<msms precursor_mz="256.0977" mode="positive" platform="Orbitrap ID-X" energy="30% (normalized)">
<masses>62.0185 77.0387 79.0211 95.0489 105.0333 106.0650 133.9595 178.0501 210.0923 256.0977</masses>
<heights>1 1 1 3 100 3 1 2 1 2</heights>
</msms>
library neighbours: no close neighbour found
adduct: [M+H]+
candidate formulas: C7H15ClFN5O2 (+2.3 ppm), C6H15FN5O3P (+3.0 ppm), C15H13NO3 (+3.5 ppm), C13H15F2NS (+4.3 ppm); 9 CHNOPSFCl formulas within 5 ppm
formula: C15H13NO3
fragments: 105.0333 C7H5O+
rdbe: 10
smiles: O=C(c1ccccc1)c1ccc2n1CCC2C(=O)O
name: Ketorolac
